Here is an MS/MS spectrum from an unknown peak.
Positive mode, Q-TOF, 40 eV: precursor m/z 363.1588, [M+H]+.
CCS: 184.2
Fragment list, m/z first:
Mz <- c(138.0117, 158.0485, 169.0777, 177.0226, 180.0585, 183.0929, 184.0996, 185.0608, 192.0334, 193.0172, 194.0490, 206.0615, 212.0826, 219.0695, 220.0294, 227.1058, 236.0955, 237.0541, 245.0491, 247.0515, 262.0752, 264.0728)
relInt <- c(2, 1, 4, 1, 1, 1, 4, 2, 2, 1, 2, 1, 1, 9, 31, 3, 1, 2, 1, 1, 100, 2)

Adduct [M+H]+ -> M = 363.1588 - 1.0073 = 362.1515 Da
Taking C18H23ClN4O2 from the 86 candidates at 10 ppm (+1.6 ppm error, RDBE 9).
Explained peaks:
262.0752 C13H13ClN3O+, loss of C5H11NO
220.0294 C10H7ClN3O+, loss of C8H17NO
219.0695 C12H12ClN2+, loss of C6H12N2O2
184.0996 C12H12N2+, loss of C6H12ClN2O2
Parts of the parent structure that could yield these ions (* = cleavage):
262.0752 *C(=O)Nc1cnn(-c2ccccc2Cl)c1C(C)C
220.0294 *C(=O)Nc1cnn(-c2ccccc2Cl)c1*
219.0695 *c1cnn(-c2ccccc2Cl)c1C(C)C
184.0996 *c1ccccc1-n1ncc(*)c1C(C)C
Answer: C18H23ClN4O2, CC(C)c1c(NC(=O)NC2(C)CCOC2)cnn1-c1ccccc1Cl
Isomers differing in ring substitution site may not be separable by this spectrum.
